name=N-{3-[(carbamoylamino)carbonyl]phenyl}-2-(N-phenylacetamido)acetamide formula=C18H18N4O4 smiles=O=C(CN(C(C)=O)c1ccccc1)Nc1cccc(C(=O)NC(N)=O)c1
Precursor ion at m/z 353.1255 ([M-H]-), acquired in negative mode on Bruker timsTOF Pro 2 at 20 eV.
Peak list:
m/z	Abund
174.0560	0.04
211.0877	0.12
268.1097	1.00
294.0893	0.09
310.1205	0.39
311.1184	0.21
336.1008	0.10
353.1270	0.10
CCS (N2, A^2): 189.8
